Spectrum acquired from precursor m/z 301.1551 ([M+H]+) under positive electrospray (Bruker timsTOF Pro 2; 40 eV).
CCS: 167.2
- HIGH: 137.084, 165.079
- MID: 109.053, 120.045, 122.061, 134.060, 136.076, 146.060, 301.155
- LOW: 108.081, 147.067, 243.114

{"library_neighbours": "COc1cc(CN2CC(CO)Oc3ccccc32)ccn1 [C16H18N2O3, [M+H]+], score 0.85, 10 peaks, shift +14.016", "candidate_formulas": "C17H20N2O3 (+1.4 ppm), C9H24N4O5S (+3.6 ppm), C11H22F2N2O5 (-6.2 ppm); 33 CHNOPSFCl formulas within 10 ppm", "formula": "C17H20N2O3", "fragments": "165.079 C9H11NO2+; 146.060 C9H8NO+; 137.084 C8H11NO+; 136.076 C8H10NO+; 134.060 C8H8NO+; 122.061 C7H8NO+; 120.045 C7H6NO+; 109.053 C6H7NO+", "smiles": "COc1cc(C)nc(CN2CC(CO)Oc3ccccc32)c1"}
